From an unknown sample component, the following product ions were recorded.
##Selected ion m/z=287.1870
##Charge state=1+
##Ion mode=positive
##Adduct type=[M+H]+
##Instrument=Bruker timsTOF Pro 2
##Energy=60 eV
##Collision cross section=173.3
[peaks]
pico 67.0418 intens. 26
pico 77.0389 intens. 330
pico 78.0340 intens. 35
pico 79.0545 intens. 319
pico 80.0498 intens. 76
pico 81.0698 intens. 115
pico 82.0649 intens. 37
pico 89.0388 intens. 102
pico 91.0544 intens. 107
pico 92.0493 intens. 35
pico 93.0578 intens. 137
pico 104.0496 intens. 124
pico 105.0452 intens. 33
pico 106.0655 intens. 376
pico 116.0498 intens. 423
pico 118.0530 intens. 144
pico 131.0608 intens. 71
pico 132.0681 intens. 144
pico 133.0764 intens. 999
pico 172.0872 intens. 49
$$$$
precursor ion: C16H23N4O+
fragments: 133.0764 C8H9N2+; 132.0681 C8H8N2+; 118.0530 C7H6N2+; 116.0498 C8H6N+; 106.0655 C7H8N+; 93.0578 C6H7N+; 79.0545 C6H7+; 77.0389 C6H5+
formula: C16H22N4O
groups: amide, primary amine, secondary amine, pyridine, pyrrolidine
smiles: N1(C(=O)c2ccc3c(n2)CNCC3)CC(N)C2(CCC2)C1
